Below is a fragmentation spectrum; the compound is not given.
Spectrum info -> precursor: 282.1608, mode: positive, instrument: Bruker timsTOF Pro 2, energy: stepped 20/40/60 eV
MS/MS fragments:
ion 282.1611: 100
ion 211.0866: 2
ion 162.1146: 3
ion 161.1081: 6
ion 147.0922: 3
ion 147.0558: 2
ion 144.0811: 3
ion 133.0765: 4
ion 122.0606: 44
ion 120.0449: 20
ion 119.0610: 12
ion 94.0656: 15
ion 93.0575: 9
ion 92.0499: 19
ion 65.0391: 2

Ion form [M+H]+; neutral M computed as 282.1608 - 1.0073 = 281.1535.
Searched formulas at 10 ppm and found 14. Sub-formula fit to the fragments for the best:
C14H20FN3O2 -1.5 ppm, 96%
C17H19N3O +2.5 ppm, 98%
C15H24NO2P -3.4 ppm, 77%
C14H23N3OS -9.5 ppm, 96%
Tie-break: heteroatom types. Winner C17H19N3O (+2.5 ppm, RDBE 10); runner-up C14H20FN3O2 needs more element kinds.
Subformula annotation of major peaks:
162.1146 C10H14N2+, loss of C7H6NO
161.1081 C10H13N2+, loss of C7H7NO
133.0765 C8H9N2+, loss of C9H11NO
122.0606 C7H8NO+, loss of C10H12N2
120.0449 C7H6NO+, loss of C10H14N2
119.0610 C7H7N2+, loss of C10H13NO
94.0656 C6H8N+, loss of C11H12N2O
93.0575 C6H7N+, loss of C11H13N2O
92.0499 C6H6N+, loss of C11H14N2O
Our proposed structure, Cc1ccc(C(=O)N2CCC(C)Nc3ccccc32)cn1, matches the formula C17H19N3O.
